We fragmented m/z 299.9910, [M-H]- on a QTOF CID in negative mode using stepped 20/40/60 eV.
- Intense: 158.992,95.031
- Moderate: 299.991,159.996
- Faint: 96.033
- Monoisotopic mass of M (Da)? 300.9976
- Calculated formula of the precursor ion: C12H8ClFNO3S-
- Annotate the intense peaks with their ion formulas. 158.992 C6H4FO2S-; 95.031 C6H4F-
- What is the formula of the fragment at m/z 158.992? C6H4FO2S-
- Loss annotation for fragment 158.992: C6H4ClNO
- Molecular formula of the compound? C12H9ClFNO3S
- Hydrogen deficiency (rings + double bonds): 8
- What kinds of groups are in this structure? phenol; aniline nitrogen; sulfonamide; benzene ring; aryl fluoride; aryl chloride
- Propose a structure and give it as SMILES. O=S(=O)(Nc1cc(Cl)ccc1O)c1ccc(F)cc1
